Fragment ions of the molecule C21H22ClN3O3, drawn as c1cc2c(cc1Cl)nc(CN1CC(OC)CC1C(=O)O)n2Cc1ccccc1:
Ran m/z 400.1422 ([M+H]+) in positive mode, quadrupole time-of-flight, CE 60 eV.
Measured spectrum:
#Peak m/z,Height,annotation
68.0503,58,C4H6N+
86.0606,26,C4H8NO+
91.0549,659,C7H7+
98.0609,97,C5H8NO+
100.0764,111,C5H10NO+
126.0558,29,C6H8NO2+
130.0873,273,C6H12NO2+
158.0825,174,C7H12NO3+
165.0221,39,C8H6ClN2+
177.0224,56,C9H6ClN2+
204.0816,24,C15H10N+
205.0765,68,C14H9N2+
218.0846,235,C15H10N2+
219.0923,348,C15H11N2+
240.0456,227,
253.0533,1000,C15H10ClN2+
255.0688,356,C15H12ClN2+
